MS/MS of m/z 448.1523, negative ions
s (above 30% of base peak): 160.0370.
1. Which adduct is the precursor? [M+HCOO]-
2. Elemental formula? C18H24F3N3O2S
3. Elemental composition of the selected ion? C19H25F3N3O4S-
4. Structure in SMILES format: O=C(NCC1(N2CCSCC2)CCOCC1)Nc1cccc(C(F)(F)F)c1
5. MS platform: Orbitrap ID-X
6. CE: NCE 60%
